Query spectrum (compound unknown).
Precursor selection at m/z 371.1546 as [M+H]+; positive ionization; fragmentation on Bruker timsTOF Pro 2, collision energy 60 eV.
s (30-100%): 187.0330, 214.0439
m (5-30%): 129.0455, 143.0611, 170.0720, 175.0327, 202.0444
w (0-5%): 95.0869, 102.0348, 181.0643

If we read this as [M+H]+, the neutral should be 371.1546 - 1.0073 = 370.1473 Da.
Neutral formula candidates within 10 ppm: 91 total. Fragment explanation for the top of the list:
C17H27N2O3PS -1.8 ppm, 100%
C10H24FN8O2PS +2.3 ppm, 100%
C19H22N4O2S +2.6 ppm, 100%
The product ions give C19H22N4O2S and C17H27N2O3PS the same support; formula: C19H22N4O2S (+2.6 ppm, RDBE 11).
Reading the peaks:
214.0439 C11H8N3S+, loss of C8H15NO2
202.0444 C10H8N3S+, loss of C9H15NO2
170.0720 C10H8N3+, loss of C9H15NO2S
143.0611 C9H7N2+, loss of C10H16N2O2S
129.0455 C8H5N2+, loss of C11H18N2O2S
102.0348 C7H4N+, loss of C12H19N3O2S
95.0869 C7H11+, loss of C12H12N4O2S
For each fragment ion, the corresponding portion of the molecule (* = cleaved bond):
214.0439 *Cn1c(-c2cscn2)nc2ccccc21
202.0444 *n1c(-c2cscn2)nc2ccccc21
129.0455 *Cn1c(*)nc2ccccc21
95.0869 *CC1CCCCC1*
Our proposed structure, n1c(-c2cscn2)n(CC(=O)NC2CCCCC2CO)c2ccccc12, matches the formula C19H22N4O2S.
